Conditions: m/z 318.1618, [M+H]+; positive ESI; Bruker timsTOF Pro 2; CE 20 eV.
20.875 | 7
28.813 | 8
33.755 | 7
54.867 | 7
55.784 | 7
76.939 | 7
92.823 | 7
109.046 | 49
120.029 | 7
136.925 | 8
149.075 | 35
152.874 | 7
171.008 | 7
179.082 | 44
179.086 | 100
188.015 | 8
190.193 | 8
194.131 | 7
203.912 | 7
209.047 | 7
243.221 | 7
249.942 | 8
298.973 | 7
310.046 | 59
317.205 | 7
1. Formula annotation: C17H20FN3O2
2. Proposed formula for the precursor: C17H21FN3O2+
3. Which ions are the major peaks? 179.082 C9H11N2O2+, 109.046 C7H6F+
4. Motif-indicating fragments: 109.046 = fluorobenzyl
5. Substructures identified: amide; benzene ring; pyrazole; aryl fluoride
6. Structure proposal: c1cc(C2(NC(=O)C(C)n3cccn3)CCOCC2)ccc1F
